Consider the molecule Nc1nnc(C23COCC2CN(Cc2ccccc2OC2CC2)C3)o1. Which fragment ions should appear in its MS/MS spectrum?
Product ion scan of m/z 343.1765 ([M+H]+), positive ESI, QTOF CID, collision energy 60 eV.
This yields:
mz_values = [77.0393,79.0549,91.0546,104.0623,107.0496,115.0544,117.0702,119.0863,127.0546,128.0622,131.0498,132.0572];
intensity_values = [141,67,999,46,407,53,45,57,55,99,152,235];
assignment = ["C6H5+","C6H7+","C7H7+","C8H8+","C7H7O+","C9H7+","C9H9+","C9H11+","C10H7+","C10H8+","C9H7O+","C7H6N3+"]
